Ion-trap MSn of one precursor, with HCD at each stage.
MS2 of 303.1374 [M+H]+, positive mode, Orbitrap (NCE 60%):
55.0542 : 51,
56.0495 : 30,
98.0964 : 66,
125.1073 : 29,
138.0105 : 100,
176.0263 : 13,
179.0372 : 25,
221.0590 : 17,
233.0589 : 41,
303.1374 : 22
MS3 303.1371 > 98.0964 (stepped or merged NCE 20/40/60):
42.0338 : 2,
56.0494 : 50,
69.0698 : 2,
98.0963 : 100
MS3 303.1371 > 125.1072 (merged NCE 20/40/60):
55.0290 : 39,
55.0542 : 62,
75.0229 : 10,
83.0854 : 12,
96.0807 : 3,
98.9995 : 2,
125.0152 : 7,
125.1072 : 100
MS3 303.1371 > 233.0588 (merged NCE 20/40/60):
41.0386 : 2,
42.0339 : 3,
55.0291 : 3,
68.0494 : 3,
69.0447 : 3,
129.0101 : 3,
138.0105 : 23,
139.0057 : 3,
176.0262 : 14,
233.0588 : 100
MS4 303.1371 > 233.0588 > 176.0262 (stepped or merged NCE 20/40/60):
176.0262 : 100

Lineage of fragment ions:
C16H20ClN4+ -(C10H8ClN3)-> C6H12N+
C16H20ClN4+ -(C5H10)-> C11H10ClN4+ -(CH3N3)-> C10H7ClN+
1. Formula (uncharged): C16H19ClN4
2. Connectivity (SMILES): Cc1nnc(-c2cccc(Cl)c2)nc1N1CCC(C)CC1
